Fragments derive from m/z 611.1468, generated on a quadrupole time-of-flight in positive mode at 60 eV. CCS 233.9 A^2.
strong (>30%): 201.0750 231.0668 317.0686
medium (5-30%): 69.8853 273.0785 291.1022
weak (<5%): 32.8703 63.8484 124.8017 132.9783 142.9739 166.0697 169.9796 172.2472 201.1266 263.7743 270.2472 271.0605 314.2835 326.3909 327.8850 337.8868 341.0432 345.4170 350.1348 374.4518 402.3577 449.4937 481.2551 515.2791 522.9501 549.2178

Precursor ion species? [2M+Na]+
Neutral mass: 294.0787
What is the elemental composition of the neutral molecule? C12H14N4O3S
Assigned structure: c1(C(=O)NCc2nc(C)c(C(=O)O)s2)cc(C)n(C)n1
